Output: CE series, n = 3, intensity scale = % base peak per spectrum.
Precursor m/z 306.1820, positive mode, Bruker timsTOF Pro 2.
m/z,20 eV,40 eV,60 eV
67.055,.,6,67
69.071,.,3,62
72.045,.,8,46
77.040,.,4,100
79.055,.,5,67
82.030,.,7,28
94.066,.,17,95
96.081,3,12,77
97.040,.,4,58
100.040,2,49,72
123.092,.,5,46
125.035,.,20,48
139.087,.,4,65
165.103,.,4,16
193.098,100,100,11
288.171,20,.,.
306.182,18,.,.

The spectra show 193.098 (C10H13N2O2+) as the strongest signal at low energy, with 77.040 (C6H5+) taking its place at high energy.
Question: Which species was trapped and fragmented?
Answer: [M+H]+
Question: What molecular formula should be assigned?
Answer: C16H23N3O3
Question: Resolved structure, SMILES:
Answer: O=C(CCc1nnc(C2CCCC2)o1)N1CC(O)C2(CC2)C1
